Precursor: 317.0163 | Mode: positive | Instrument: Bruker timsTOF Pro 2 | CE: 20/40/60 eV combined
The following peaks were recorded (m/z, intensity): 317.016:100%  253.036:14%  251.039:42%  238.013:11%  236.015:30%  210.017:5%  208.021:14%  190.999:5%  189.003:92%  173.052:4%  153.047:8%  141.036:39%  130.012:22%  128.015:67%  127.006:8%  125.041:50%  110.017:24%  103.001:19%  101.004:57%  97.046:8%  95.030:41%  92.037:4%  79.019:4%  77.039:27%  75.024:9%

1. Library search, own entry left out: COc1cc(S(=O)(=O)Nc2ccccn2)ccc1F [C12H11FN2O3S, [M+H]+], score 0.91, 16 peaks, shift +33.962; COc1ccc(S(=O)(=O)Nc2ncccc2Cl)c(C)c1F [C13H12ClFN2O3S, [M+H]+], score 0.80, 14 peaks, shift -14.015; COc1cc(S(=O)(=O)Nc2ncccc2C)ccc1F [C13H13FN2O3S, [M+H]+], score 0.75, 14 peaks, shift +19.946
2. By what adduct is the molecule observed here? [M+H]+
3. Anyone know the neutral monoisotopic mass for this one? 316.0085
4. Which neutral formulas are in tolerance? C12H10ClFN2O3S (+1.8 ppm), C10H7ClF2N6S (-6.1 ppm), C9H8N4O7S (-7.4 ppm), C14H8ClF3O3 (-7.5 ppm), C9H10F2O8S (+8.2 ppm); 96 CHNOPSFCl formulas within 10 ppm
5. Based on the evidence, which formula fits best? C12H10ClFN2O3S
6. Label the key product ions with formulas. 189.003 C7H6FO3S+, 125.041 C7H6FO+, 97.046 C6H6F+, 95.030 C6H4F+, 92.037 C5H4N2+, 77.039 C6H5+
7. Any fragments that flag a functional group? 77.039 = phenyl
8. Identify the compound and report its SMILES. COc1cc(S(=O)(=O)Nc2ccc(Cl)cn2)ccc1F
